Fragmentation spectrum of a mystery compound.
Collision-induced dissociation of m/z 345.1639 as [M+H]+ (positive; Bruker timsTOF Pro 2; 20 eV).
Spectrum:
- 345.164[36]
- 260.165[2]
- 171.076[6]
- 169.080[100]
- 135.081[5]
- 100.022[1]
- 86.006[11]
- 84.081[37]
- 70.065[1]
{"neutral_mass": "344.1558", "fragments": "169.080 C8H13N2S+, 135.081 C9H11O+, 86.006 C3H4NS+, 84.081 C5H10N+", "formula": "C19H24N2O2S", "rdbe": "9", "groups": "amide, benzene ring, piperidine, thiazole", "smiles": "CCOc1ccc(CCC(=O)N2CCCCC2c2nccs2)cc1"}
